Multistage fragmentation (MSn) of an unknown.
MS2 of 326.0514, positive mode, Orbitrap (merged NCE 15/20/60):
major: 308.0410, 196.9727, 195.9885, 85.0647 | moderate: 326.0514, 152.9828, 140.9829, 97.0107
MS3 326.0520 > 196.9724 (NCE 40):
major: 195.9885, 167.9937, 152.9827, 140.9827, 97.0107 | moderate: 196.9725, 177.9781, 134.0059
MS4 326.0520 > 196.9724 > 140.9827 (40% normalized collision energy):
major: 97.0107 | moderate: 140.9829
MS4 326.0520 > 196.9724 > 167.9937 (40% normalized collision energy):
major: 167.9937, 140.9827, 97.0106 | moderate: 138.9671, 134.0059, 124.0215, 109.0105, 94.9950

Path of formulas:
C14H16NO4S2+ -(C6H11NO2)-> C8H5O2S2+ -(C2O2)-> C6H5S2+
How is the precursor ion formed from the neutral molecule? [M+H]+
Formula: C14H15NO4S2
Report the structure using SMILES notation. O=C(O)c1sc2ccsc2c1CNC(=O)C1CCCCO1
